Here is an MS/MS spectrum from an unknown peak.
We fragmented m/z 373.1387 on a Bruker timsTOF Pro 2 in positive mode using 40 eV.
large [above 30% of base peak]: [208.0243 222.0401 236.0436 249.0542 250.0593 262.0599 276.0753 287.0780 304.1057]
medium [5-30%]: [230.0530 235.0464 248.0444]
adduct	[M+H]+
formula	C18H15F3N6
smiles	N#Cc1cnc2c(F)c(F)c(F)cc2c1N1CCC(Cn2ccnn2)CC1
